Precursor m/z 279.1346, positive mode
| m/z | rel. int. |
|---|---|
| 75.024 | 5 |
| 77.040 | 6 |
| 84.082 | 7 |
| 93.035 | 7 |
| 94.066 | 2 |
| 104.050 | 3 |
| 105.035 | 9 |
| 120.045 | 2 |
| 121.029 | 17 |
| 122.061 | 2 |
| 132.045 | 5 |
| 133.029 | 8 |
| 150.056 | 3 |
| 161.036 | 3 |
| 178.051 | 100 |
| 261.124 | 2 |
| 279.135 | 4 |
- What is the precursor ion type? [M+H]+
- Formulas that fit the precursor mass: C7H15F5N6 (-1.8 ppm), C14H18N2O4 (+2.4 ppm), C9H18F4N2O3 (+7.1 ppm), C15H19FN2S (+7.3 ppm); 20 CHNOPSFCl formulas within 10 ppm
- Top-ranked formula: C14H18N2O4
- Note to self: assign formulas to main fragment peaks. 178.051 C9H8NO3+; 133.029 C8H5O2+; 121.029 C7H5O2+; 105.035 C7H5O+; 93.035 C6H5O+; 84.082 C5H10N+; 77.040 C6H5+; 75.024 C6H3+
- Characteristic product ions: 105.035 = benzoyl; 77.040 = phenyl
- Substructure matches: amide; alcohol; benzene ring
- Enter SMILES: c1(OCC(N)=O)cccc(C(=O)N(C)C2(CO)CC2)c1
- Which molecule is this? 3-(carbamoylmethoxy)-N-[1-(hydroxymethyl)cyclopropyl]-N-methylbenzamide
- Instrument: Bruker timsTOF Pro 2
- Which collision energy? 20/40/60 eV combined
- CCS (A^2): 162.6
